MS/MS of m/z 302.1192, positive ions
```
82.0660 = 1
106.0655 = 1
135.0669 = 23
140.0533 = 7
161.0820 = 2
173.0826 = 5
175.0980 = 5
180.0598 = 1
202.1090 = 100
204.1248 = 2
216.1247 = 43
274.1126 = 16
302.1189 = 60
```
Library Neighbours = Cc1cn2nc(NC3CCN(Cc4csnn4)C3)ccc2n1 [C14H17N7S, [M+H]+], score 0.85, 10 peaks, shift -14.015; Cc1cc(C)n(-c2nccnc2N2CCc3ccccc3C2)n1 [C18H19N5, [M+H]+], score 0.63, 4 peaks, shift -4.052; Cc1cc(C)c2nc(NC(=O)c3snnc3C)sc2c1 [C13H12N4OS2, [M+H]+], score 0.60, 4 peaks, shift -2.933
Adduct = [M+H]+
Neutral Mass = 301.1110
Formula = C13H15N7S
Precursor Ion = C13H16N7S+
Fragments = 216.1247 C11H14N5+; 202.1090 C10H12N5+; 175.0980 C9H11N4+; 173.0826 C9H9N4+; 135.0669 C6H7N4+
Smiles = c1cnc2ccc(NC3CCN(Cc4csnn4)C3)nn12
Instrument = Bruker timsTOF Pro 2
Collision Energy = 20 eV
Ccs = 169.8
